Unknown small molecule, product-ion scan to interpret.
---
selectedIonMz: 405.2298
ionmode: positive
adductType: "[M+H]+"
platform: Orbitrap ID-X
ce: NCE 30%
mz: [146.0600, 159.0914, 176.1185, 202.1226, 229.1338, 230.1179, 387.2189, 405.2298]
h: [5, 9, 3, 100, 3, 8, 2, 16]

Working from [M+H]+: M = 405.2298 - 1.0073 = 404.2225 Da.
38 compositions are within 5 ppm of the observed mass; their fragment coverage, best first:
C21H29FN4O3 +0.4 ppm, 100%
C24H28N4O2 +3.2 ppm, 100%
C14H26F2N10O2 +4.2 ppm, 100%
C22H33N2O3P -0.9 ppm, 98%
C23H33ClN2O2 -1.3 ppm, 98%
Tied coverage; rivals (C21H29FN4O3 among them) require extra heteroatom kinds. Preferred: C24H28N4O2, +3.2 ppm, RDBE 13.
Product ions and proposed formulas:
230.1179 C14H16NO2+, loss of C10H13N3
229.1338 C14H17N2O+, loss of C10H12N2O
202.1226 C13H16NO+, loss of C11H13N3O
159.0914 C10H11N2+, loss of C14H18N2O2
146.0600 C9H8NO+, loss of C15H21N3O
Cleaved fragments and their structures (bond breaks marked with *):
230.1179 *C(=O)C(CC(C)C)N1Cc2ccccc2C1=O
202.1226 *C(CC(C)C)N1Cc2ccccc2C1=O
159.0914 *CCCc1nc2ccccc2[nH]1
146.0600 *C(*)N1Cc2ccccc2C1=O
Pretty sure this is CC(C)CC(C(=O)NCCCc1nc2ccccc2[nH]1)N1Cc2ccccc2C1=O - formula checks out as C24H28N4O2.
